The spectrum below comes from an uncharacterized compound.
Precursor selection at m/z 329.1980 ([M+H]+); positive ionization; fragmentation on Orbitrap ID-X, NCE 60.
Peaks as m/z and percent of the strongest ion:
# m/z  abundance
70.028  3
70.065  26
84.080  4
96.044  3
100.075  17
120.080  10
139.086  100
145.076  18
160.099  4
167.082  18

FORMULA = C18H24N4O2
SMILES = O=C1C2CCCN2C(=O)N1CCN1CCN(c2ccccc2)CC1
